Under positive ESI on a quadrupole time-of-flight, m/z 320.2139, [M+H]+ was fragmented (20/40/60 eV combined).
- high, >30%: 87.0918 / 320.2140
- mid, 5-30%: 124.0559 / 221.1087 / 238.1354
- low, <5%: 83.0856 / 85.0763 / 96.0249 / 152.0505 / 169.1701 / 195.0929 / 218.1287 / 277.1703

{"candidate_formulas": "C18H26FN3O (+2.0 ppm), C13H26F5N3 (+6.1 ppm), C11H23F2N9 (+6.8 ppm); 13 CHNOPSFCl formulas within 10 ppm", "formula": "C18H26FN3O", "smiles": "C1CCC(N2CCN(C(=O)CCc3cncc(F)c3)CC2)CC1"}
